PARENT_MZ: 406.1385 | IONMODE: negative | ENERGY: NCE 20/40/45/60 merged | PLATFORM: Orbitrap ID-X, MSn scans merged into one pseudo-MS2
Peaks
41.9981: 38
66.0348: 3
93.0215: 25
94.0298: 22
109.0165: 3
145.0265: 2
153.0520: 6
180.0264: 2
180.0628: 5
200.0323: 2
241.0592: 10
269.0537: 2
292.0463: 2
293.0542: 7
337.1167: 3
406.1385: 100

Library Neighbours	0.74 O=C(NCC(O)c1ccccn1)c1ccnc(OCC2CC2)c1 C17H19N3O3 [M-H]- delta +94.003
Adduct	[M-H]-
Candidate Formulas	C20H20F3N3O3 (+0.2 ppm), C13H28F2N3O5PS (+0.6 ppm), C15H32ClFNO4PS (-1.1 ppm), C15H18FN9O4 (-2.0 ppm), C14H31ClNO8P (-4.4 ppm); 74 CHNOPSFCl formulas within 5 ppm
Formula	C20H20F3N3O3
Smiles	CC(C)Oc1cncc(C(=O)N2CCNC(=O)C2c2ccc(C(F)(F)F)cc2)c1
